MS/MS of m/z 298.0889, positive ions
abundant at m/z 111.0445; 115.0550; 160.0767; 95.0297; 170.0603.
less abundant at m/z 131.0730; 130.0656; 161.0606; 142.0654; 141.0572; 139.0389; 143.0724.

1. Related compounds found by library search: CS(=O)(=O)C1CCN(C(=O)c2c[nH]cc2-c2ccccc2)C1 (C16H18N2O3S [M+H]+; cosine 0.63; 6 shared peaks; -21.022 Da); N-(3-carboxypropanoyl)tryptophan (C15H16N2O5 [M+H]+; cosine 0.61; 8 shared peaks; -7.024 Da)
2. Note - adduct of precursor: [M+H]+
3. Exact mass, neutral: 297.0813
4. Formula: C14H13F2NO4
5. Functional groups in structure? amide; methoxy; benzene ring; furan
6. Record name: N-[3-(difluoromethoxy)phenyl]-5-(methoxymethyl)furan-2-carboxamide
7. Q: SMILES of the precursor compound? COCc1ccc(C(=O)Nc2cccc(OC(F)F)c2)o1
8. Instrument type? Bruker timsTOF Pro 2
9. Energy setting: 60 eV
10. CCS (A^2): 167.8
